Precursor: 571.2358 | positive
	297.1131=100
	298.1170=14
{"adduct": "[2M+Na]+", "neutral_mass": "274.1230", "formula": "C14H15FN4O", "instrument": "Bruker timsTOF Pro 2", "collision_energy": "60 eV", "ccs": "232.3"}
